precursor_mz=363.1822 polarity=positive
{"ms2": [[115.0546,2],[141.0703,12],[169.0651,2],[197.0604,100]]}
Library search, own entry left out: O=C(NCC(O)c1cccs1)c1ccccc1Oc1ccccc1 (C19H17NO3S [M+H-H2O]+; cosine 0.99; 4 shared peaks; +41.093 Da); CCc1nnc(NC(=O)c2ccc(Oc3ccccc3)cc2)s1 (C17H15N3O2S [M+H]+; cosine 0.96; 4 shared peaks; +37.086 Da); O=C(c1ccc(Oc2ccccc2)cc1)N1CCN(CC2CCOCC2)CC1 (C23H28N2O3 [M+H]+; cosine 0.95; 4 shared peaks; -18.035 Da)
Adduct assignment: [M+H]+
Identify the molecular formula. C21H22N4O2
Can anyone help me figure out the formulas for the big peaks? 197.0604 C13H9O2+; 141.0703 C11H9+
Hydrogen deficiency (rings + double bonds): 13
Exam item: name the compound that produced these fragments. 1-(4-phenoxybenzoyl)-3-[(1H-1,2,3-triazol-1-yl)methyl]piperidine
Which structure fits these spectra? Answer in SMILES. O=C(c1ccc(Oc2ccccc2)cc1)N1CCCC(Cn2ccnn2)C1
Which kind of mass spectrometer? Bruker timsTOF Pro 2
Which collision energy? 40 eV
Collision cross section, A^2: 193.1
